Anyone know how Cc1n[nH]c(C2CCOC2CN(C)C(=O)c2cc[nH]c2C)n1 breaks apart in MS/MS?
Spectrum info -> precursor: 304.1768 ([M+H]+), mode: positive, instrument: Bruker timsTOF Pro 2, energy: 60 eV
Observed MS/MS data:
80.051 / 0.11 C5H6N+
108.045 / 1.00 C6H6NO+
122.072 / 0.09 C6H8N3+
123.080 / 0.08
124.088 / 0.34 C6H10N3+
136.088 / 0.11 C7H10N3+
138.103 / 0.11 C7H12N3+
166.098 / 0.35 C8H12N3O+
